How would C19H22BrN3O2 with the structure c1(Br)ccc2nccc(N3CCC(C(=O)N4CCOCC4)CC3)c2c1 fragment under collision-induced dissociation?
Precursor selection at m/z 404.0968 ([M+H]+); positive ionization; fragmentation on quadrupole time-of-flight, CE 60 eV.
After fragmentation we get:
HIGH [30-100%]: 114.056 [C5H8NO2+], 182.118 [C10H16NO2+], 234.987 [C10H8BrN2+], 289.034 [C14H14BrN2+]
MID [5-30%]: 156.069 [C10H8N2+], 169.077 [C11H9N2+], 207.976 [C9H7BrN+], 220.984, 246.987 [C11H8BrN2+], 249.003 [C11H10BrN2+], 317.030 [C15H14BrN2O+], 404.096 [C19H23BrN3O2+]
